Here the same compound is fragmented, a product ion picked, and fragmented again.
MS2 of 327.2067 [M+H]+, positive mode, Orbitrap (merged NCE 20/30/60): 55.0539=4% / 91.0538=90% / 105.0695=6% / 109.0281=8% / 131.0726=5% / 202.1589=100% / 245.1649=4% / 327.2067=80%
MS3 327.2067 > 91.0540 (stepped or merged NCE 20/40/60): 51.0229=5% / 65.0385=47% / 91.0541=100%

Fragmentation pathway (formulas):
C20H27N2O2+ -(C13H20N2O2)-> C7H7+
{"formula": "C20H26N2O2", "smiles": "CCCCCCc1ccc(C(C)=NNC(=O)c2ccoc2C)cc1"}
